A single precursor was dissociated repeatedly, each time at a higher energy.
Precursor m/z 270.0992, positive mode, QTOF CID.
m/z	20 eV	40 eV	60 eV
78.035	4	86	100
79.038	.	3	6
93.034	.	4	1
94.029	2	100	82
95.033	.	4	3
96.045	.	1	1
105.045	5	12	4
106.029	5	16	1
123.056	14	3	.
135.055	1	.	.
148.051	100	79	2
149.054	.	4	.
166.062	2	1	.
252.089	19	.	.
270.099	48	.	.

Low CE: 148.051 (C7H6N3O+) most intense. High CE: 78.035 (C5H4N+) most intense.
Adduct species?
[M+H]+
What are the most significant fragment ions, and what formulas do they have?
252.089 C13H10N5O+, 148.051 C7H6N3O+, 123.056 C6H7N2O+, 106.029 C6H4NO+, 105.045 C6H5N2+, 78.035 C5H4N+
Formula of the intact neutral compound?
C13H11N5O2
Translate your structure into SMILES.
O=C(NCc1nc(-c2ccco2)n[nH]1)c1ccccn1
